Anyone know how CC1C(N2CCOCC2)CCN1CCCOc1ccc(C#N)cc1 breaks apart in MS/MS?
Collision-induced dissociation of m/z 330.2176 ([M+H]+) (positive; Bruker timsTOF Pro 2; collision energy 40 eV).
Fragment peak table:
98.097:100% (C6H12N+)
243.150:66% (C15H19N2O+)
97.089:57% (C6H11N+)
83.073:42% (C5H9N+)
110.097:33% (C7H12N+)
132.045:20% (C8H6NO+)
82.065:16% (C5H8N+)
124.113:10% (C8H14N+)
